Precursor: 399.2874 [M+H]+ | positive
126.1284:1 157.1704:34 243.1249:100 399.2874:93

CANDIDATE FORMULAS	C22H34N6O (+1.8 ppm), C21H39ClN4O (-2.8 ppm), C16H36F2N6O3 (-3.9 ppm), C19H40F2N2O2S (+5.7 ppm), C16H39ClN6O3 (+7.3 ppm); 29 CHNOPSFCl formulas within 10 ppm
FORMULA	C22H34N6O
FRAGMENTS	243.1249 C13H15N4O+, 157.1704 C9H21N2+
GROUPS	tertiary amine, urea, pyridine, piperidine, pyrazole
NAME	3-[3-tert-butyl-1-(pyridin-2-yl)-1H-pyrazol-5-yl]-1-methyl-1-[2-(1-methylpiperidin-2-yl)ethyl]urea
SMILES	CN(CCC1CCCCN1C)C(=O)Nc1cc(C(C)(C)C)nn1-c1ccccn1
INSTRUMENT	Bruker timsTOF Pro 2
COLLISION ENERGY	20 eV
CCS	204.6
